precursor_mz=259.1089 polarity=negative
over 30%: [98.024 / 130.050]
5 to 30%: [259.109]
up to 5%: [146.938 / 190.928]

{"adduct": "[M-H]-", "neutral_mass": "260.1161", "formula": "C14H16N2O3", "fragments": "130.050 C5H8NO3-; 98.024 C4H4NO2-", "smiles": "COC(=O)C(Cc1c[nH]c2ccccc12)NC(C)=O", "instrument": "Orbitrap ID-X", "collision_energy": "NCE 15%"}
